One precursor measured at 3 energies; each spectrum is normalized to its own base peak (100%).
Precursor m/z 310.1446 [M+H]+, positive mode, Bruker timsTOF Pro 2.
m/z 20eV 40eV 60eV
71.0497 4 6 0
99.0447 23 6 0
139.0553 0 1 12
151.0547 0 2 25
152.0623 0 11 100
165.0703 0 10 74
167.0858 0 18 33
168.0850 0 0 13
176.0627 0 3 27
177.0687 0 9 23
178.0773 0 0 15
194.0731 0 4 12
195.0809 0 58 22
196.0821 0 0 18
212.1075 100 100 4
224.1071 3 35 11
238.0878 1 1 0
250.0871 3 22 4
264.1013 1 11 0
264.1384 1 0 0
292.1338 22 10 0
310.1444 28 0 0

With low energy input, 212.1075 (C14H14NO+) is the prominent product ion; with high energy input, 152.0623 (C12H8+) is.
Question: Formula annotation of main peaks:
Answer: 292.1338 C19H18NO2+, 264.1013 C17H14NO2+, 250.0871 C16H12NO2+, 224.1071 C15H14NO+, 212.1075 C14H14NO+, 195.0809 C14H11O+, 194.0731 C14H10O+, 178.0773 C14H10+
Question: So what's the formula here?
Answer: C19H19NO3
Question: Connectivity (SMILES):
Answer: O=C(Nc1cccc(-c2ccc3c(c2)CCO3)c1)C1CCOC1
